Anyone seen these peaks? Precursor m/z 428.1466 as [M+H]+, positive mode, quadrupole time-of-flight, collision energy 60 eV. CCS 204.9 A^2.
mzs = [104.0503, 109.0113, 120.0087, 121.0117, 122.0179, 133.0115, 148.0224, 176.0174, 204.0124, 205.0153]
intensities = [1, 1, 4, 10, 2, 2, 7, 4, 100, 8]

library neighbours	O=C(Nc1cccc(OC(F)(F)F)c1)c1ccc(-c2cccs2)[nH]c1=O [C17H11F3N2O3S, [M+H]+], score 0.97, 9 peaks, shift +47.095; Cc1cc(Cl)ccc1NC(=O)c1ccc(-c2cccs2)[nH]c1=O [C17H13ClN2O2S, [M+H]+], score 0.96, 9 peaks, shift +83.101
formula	C22H25N3O2S2
rdbe	12
smiles	c1(-c2ccc(C(=O)NCC(c3cccs3)N3CCC(C)CC3)c(=O)[nH]2)cccs1
